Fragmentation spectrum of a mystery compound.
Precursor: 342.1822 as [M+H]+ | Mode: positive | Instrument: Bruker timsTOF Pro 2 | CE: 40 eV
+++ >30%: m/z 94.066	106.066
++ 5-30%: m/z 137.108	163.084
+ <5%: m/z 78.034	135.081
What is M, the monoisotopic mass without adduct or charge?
341.1739
Can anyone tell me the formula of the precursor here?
C19H24N3O3+
What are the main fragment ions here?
137.108 C8H13N2+; 106.066 C7H8N+; 94.066 C6H8N+
Q: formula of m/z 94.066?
C6H8N+
Loss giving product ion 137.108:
C11H11NO3
Write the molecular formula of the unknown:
C19H23N3O3
How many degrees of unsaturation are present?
10
Q: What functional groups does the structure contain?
methoxy; urea; benzene ring; pyridine
Compound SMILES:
COc1cccc2c1OCC(NC(=O)N(C)CCc1ccccn1)C2
